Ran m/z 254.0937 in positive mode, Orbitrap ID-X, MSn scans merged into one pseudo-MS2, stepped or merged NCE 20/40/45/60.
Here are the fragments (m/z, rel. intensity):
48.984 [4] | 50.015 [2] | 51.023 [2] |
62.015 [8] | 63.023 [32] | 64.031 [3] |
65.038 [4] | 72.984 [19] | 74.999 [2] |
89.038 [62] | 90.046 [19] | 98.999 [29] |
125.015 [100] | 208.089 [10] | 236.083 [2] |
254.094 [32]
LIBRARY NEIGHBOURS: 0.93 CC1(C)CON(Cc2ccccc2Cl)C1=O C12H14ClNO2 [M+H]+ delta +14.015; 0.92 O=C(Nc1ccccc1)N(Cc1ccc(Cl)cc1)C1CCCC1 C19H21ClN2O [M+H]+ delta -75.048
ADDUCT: [M+H]+
CANDIDATE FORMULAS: C11H12FN3O3 (+0.6 ppm), C13H16ClNO2 (-2.1 ppm), C8H13F2N3O4 (-3.9 ppm), C6H13ClFN7O (+4.0 ppm); 9 CHNOPSFCl formulas within 5 ppm
FORMULA: C13H16ClNO2
RDBE: 6
SMILES: c1(CN2CCCC(C(=O)O)C2)ccccc1Cl
